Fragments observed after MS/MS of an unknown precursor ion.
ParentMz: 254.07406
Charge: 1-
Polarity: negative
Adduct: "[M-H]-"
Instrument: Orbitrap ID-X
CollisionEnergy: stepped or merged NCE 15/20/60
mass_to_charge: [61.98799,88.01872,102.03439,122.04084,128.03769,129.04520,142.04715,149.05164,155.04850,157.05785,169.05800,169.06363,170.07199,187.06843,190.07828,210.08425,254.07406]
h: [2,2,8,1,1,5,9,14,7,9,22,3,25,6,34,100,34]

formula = C11H11F2N3O2
smiles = Cc1cc(C(F)F)c2c(C)nn(CC(=O)O)c2n1
